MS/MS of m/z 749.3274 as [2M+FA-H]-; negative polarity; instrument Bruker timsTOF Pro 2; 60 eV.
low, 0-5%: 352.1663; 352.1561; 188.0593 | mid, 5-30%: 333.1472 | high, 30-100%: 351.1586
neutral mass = 352.1648
formula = C18H20N6O2
groups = amide; alcohol; benzene ring; imidazole
smiles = c1cc(-n2cnnc2)ccc1C(=O)NC1CC(Cn2ccnc2)CC1O
